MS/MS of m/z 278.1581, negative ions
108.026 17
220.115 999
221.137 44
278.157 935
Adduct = [M-H]-
Neutral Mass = 279.1646
Formula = C13H23F2NO3
Precursor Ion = C13H22F2NO3-
Smiles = CC(C)(O)C(F)(F)C(=O)NCC1(O)CCCCCC1
Instrument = Bruker timsTOF Pro 2
Collision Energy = 20 eV
Ccs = 170.5
